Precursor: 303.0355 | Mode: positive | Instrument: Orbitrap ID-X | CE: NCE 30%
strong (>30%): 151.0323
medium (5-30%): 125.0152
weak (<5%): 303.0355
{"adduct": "[M+H]+", "candidate_formulas": "C7H13Cl2FN6S (-0.4 ppm), C15H11ClN2OS (+0.5 ppm), C10H8F2N4O3S (-1.0 ppm); 34 CHNOPSFCl formulas within 5 ppm", "formula": "C15H11ClN2OS", "fragments": "151.0323 C7H7N2S+, 125.0152 C7H6Cl+", "diagnostic_ions": "125.0152 = chlorobenzyl", "smiles": "O=C(Cc1ccccc1Cl)Nc1nc2ccccc2s1", "name": "N-(1,3-benzothiazol-2-yl)-2-(2-chlorophenyl)acetamide"}
